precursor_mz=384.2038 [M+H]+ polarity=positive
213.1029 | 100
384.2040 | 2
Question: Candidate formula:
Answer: C20H25N5O3
Question: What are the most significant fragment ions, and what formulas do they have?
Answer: 213.1029 C13H13N2O+
Question: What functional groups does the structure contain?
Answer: amide, methoxy, benzene ring, pyrazole
Question: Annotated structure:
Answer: c1(C)ccccc1-n1ncc(C(=O)N(C)Cc2nc(CCOC)no2)c1CC
Question: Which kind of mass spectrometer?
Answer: Bruker timsTOF Pro 2
Question: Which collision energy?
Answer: 20 eV
Question: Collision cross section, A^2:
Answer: 182.9
